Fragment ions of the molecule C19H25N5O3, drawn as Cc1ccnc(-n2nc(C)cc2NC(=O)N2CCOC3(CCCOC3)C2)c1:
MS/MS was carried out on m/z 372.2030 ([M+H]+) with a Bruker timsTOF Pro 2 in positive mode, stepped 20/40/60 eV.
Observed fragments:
over 30%: 215.094 [C11H11N4O+]
5 to 30%: 92.050 [C6H6N+]
up to 5%: 172.084
Collision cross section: 190.0
